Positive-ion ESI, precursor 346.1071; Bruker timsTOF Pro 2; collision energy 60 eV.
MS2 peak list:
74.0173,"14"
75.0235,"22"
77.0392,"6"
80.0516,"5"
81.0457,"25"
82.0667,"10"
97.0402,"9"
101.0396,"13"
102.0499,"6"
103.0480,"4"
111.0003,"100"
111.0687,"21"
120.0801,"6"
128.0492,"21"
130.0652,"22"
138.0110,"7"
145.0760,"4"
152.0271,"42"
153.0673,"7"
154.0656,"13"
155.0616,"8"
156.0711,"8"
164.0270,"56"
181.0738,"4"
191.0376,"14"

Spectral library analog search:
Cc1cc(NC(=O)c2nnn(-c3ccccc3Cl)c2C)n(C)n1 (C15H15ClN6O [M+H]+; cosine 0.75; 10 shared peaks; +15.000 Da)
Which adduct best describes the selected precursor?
[M+H]+
Candidate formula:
C16H16ClN5O2
Class-specific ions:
77.0392 = phenyl
What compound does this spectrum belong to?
1-(2-chlorophenyl)-N-[(2-ethyl-1,3-oxazol-5-yl)methyl]-5-methyl-1H-1,2,3-triazole-4-carboxamide
Suggested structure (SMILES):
CCc1ncc(CNC(=O)c2nnn(-c3ccccc3Cl)c2C)o1
